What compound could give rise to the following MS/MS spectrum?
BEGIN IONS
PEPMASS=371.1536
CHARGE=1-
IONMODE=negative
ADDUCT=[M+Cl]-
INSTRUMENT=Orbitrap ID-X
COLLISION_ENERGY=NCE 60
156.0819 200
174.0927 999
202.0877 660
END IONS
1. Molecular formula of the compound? C21H24N2O2
2. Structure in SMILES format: O=C1CC(C(=O)Nc2ccc(C)cc2C)CN1c1ccc(C)cc1C
